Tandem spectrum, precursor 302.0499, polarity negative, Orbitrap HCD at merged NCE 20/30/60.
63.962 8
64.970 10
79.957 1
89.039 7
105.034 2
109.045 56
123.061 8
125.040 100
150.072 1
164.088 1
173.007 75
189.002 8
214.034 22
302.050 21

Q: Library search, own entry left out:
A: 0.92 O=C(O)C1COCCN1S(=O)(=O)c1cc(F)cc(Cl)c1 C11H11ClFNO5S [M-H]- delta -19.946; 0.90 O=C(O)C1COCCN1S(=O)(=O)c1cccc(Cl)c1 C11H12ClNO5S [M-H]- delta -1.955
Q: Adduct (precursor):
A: [M-H]-
Q: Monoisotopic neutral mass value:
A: 303.0577
Q: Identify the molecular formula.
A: C12H14FNO5S
Q: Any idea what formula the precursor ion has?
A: C12H13FNO5S-
Q: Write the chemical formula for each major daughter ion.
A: 214.034 C9H9FNO2S-; 109.045 C7H6F-; 64.970 HO2S-
Q: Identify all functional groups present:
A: carboxylic acid, sulfonamide, benzene ring, morpholine, aryl fluoride
Q: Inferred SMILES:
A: Cc1cc(F)cc(S(=O)(=O)N2CCOCC2C(=O)O)c1
